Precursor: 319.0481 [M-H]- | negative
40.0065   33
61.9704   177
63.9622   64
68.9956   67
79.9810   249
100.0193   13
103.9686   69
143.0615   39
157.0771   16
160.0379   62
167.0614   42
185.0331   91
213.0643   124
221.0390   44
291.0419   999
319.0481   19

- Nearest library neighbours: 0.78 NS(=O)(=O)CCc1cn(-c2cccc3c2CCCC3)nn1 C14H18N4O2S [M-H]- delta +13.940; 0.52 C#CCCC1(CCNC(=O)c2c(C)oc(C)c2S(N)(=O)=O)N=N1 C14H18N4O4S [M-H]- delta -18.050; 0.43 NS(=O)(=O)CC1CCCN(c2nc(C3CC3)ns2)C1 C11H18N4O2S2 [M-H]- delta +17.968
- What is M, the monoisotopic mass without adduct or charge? 320.0555
- Write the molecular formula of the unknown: C11H11F3N4O2S
- Major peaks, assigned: 221.0390 C10H9N2O2S-; 143.0615 C9H7N2-; 79.9810 H2NO2S-; 68.9956 CF3-; 63.9622 O2S-; 61.9704 NOS-
- Putative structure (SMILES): NS(=O)(=O)CCc1cn(-c2ccccc2C(F)(F)F)nn1
- Instrument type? Orbitrap ID-X, MSn scans merged into one pseudo-MS2
- Which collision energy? NCE 15/20/40/60 merged
